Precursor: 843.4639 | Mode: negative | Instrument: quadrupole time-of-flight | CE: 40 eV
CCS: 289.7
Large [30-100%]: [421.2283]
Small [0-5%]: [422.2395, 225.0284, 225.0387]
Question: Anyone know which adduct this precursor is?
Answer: [2M-H]-
Question: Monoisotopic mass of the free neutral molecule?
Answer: 422.2352
Question: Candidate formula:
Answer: C21H34N4O3S
Question: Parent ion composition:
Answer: C42H67N8O6S2-
Question: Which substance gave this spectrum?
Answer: 4-(cyclohexylmethyl)-N-[1-(3-sulfamoylphenyl)ethyl]-1,4-diazepane-1-carboxamide
Question: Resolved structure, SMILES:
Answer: CC(NC(=O)N1CCCN(CC2CCCCC2)CC1)c1cccc(S(N)(=O)=O)c1
